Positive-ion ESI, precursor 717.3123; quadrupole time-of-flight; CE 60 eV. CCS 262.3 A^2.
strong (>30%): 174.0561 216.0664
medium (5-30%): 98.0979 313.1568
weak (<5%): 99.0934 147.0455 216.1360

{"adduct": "[2M+H]+", "formula": "C19H22N2O5", "groups": "carboxylic acid; amide; imide; benzene ring", "smiles": "N(C(=O)CCN1C(=O)c2ccc(C)cc2C1=O)C1(C(=O)O)CCCCC1"}
